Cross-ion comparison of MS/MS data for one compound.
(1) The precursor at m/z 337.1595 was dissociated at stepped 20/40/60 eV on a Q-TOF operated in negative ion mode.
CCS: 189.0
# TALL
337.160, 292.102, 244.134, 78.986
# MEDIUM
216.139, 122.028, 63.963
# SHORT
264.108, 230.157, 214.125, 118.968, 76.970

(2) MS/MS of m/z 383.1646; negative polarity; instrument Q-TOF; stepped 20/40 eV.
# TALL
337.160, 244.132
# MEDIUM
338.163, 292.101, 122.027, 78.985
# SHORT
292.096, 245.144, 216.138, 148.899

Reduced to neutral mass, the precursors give 338.1668 from 337.1595 as [M-H]-, 338.1664 from 383.1646 as [M+HCOO]-.
1. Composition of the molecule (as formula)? C17H26N2O3S
2. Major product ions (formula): from the [M-H]- precursor, 292.102 C15H18NO3S-, 216.139 C14H18NO-, 122.028 C3H8NO2S-, 78.986 CH3O2S-, 63.963 O2S-
3. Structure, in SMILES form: CN(C)S(=O)(=O)CC(=O)NCC1CCC(c2ccccc2)CC1
